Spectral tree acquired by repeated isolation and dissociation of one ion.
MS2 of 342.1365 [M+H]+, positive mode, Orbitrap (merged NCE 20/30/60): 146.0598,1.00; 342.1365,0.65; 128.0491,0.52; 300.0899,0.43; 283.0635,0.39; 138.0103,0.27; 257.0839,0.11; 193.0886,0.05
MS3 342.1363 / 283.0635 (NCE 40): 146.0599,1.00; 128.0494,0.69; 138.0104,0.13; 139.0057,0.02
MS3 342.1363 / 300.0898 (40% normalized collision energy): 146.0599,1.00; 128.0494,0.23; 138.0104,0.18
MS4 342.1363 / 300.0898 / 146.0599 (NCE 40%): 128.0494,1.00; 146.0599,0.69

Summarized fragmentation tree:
C19H21ClN3O+, minus C3H9N gives C16H12ClN2O+
C19H21ClN3O+, minus C3H6 gives C16H15ClN3O+, minus C7H7ClN2 gives C9H8NO+
formula	C19H20ClN3O
smiles	CC(C)NC(=O)N1CC(c2ccccc2)C(c2ccc(Cl)cc2)=N1
